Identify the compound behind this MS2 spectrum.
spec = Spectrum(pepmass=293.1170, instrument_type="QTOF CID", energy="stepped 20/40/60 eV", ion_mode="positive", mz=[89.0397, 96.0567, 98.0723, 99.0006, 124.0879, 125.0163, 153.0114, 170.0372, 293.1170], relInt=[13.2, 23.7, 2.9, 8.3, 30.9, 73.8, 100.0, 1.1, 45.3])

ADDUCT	[M+H]+
NEUTRAL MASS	292.1091
PRECURSOR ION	C14H18ClN4O+
FRAGMENTS	153.0114 C8H6ClO+, 125.0163 C7H6Cl+, 124.0879 C6H10N3+, 96.0567 C4H6N3+, 89.0397 C7H5+
DIAGNOSTIC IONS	125.0163 = chlorobenzyl
FORMULA	C14H17ClN4O
RDBE	8
GROUPS	amide, benzene ring, aryl chloride
SMILES	CCn1ncnc1C(C)NC(=O)c1cc(C)cc(Cl)c1
